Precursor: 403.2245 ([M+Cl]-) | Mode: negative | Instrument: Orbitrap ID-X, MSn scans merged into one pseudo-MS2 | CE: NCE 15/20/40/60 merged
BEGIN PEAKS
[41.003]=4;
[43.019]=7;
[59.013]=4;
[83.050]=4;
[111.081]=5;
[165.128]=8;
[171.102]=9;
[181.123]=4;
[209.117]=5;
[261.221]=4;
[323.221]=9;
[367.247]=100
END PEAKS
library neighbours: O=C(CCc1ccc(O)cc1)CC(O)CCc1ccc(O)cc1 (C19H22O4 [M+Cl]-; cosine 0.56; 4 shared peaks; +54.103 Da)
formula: C21H36O5
fragments: 367.247 C21H35O5-, 323.221 C19H31O4-, 171.102 C9H15O3-
diagnostic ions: 59.013 = acetate or sugar cross-ring ion
rdbe: 4
class: Eicosanoids
smiles: CCCCCC(C)(O)C=CC1C(O)CC(O)C1CC=CCCCC(=O)O
name: Carboprost
